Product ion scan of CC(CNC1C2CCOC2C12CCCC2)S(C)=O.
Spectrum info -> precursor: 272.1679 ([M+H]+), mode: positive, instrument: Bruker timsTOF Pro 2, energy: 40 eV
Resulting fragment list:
strong (>30%): 105.071 83.050 81.071 79.055
medium (5-30%): 151.112 136.113 133.103 123.081 122.098 121.102 109.065 107.086 97.090 95.086 93.071 91.056 84.081 77.038 70.066 67.055
